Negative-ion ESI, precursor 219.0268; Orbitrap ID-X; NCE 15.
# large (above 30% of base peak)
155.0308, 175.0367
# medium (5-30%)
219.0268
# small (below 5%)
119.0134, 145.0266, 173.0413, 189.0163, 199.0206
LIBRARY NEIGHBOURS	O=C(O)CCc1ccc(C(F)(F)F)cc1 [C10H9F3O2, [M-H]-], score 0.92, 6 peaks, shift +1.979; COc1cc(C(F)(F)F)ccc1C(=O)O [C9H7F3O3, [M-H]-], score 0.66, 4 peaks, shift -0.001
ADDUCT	[M-H]-
FORMULA	C9H7F3O3
FRAGMENTS	175.0367 C8H6F3O-, 155.0308 C8H5F2O-, 145.0266 C7H4F3-
NAME	3-(Trifluoromethyl)mandelic acid
SMILES	c1(C(F)(F)F)cccc(C(O)C(=O)O)c1
